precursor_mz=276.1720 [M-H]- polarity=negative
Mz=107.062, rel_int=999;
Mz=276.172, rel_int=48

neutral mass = 277.1790
formula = C15H23N3O2
fragments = 107.062 C6H7N2-
smiles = Cc1cc(NC(=O)NC2CC(C)(C)OC2(C)C)ccn1
instrument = Bruker timsTOF Pro 2
collision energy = stepped 20/40/60 eV
ccs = 184.4
